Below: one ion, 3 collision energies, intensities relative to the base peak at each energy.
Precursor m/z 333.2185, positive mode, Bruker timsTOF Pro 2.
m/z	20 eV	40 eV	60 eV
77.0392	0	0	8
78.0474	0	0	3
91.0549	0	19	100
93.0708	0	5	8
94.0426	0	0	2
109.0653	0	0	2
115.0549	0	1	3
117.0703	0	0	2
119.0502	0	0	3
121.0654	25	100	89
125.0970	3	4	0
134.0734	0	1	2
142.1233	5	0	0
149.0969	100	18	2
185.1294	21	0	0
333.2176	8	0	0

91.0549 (C7H7+) becomes the base peak at high energy, while 149.0969 (C10H13O+) holds that role at low energy.
1. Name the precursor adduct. [M+H]+
2. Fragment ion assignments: 185.1294 C9H17N2O2+, 149.0969 C10H13O+, 121.0654 C8H9O+, 91.0549 C7H7+
3. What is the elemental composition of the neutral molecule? C19H28N2O3
4. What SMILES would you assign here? CCC(NC(=O)NC1C2CCOC2C1(C)C)c1ccccc1OC
5. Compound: 3-{7,7-dimethyl-2-oxabicyclo[3.2.0]heptan-6-yl}-1-[1-(2-methoxyphenyl)propyl]urea
